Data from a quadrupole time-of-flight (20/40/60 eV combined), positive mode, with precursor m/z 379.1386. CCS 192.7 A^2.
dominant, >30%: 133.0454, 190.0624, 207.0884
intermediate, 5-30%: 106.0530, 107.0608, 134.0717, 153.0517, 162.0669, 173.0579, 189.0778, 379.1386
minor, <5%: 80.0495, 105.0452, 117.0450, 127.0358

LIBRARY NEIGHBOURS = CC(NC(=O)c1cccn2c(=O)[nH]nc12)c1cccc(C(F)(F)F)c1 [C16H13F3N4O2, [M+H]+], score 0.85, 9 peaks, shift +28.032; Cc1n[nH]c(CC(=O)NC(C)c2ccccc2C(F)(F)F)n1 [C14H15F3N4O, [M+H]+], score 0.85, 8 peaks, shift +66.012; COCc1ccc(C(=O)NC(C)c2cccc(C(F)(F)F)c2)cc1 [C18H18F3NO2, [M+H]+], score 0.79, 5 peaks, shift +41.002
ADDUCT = [M+H]+
CANDIDATE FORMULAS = C18H17F3N4O2 (+2.5 ppm), C11H28FN4O3PS2 (-3.0 ppm), C16H27Cl2F3O2 (-7.1 ppm), C18H23FN4S2 (-9.2 ppm); 126 CHNOPSFCl formulas within 10 ppm
FORMULA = C18H17F3N4O2
FRAGMENTS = 207.0884 C9H11N4O2+, 190.0624 C9H8N3O2+, 173.0579 C9H8F3+, 134.0717 C7H8N3+
NAME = 1,6-dimethyl-3-oxo-N-{1-[4-(trifluoromethyl)phenyl]ethyl}-1H,2H,3H-pyrazolo[3,4-b]pyridine-4-carboxamide
SMILES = Cc1cc(C(=O)NC(C)c2ccc(C(F)(F)F)cc2)c2c(=O)[nH]n(C)c2n1
